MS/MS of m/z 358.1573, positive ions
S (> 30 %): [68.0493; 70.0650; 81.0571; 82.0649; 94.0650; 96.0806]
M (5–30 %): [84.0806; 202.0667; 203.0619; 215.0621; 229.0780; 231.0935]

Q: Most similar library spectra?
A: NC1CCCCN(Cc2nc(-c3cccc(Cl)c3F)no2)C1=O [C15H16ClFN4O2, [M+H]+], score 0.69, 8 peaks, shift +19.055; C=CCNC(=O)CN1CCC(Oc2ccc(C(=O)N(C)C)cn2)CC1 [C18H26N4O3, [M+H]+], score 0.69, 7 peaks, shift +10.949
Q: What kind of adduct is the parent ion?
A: [M+H]+
Q: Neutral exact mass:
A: 357.1489
Q: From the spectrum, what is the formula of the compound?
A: C19H20FN3O3
Q: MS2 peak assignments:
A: 96.0806 C6H10N+; 94.0650 C6H8N+; 70.0650 C4H8N+
Q: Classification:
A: Quinolines and derivatives / Quinoline carboxylic acids
Q: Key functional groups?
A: carboxylic acid; tertiary amine; aniline nitrogen; benzene ring; pyridine; piperazine; pyrrolidine
Q: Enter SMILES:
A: CN1CC2CC1CN2c1cc2c(cc1F)c(=O)c(C(=O)O)cn2C1CC1
Q: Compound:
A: Danofloxacin
Q: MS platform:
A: Orbitrap ID-X
Q: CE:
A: 60% (normalized)
